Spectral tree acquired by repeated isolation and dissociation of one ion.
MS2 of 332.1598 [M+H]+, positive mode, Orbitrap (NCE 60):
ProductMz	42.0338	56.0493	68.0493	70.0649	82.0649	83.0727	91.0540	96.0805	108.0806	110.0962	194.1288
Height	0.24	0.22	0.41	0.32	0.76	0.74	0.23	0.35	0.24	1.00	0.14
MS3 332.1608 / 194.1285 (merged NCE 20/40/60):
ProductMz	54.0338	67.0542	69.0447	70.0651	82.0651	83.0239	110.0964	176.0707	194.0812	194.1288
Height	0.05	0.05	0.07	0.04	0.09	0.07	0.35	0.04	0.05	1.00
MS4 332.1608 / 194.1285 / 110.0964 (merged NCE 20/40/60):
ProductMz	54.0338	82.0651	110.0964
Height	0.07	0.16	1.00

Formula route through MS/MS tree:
C17H22N3O4+, minus C7H6O3 gives C10H16N3O+, minus C3H4N2O gives C7H12N+
{"formula": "C17H21N3O4", "smiles": "c1c(OCCN2CCCC(c3nc(C)no3)C2)cccc1C(=O)O"}
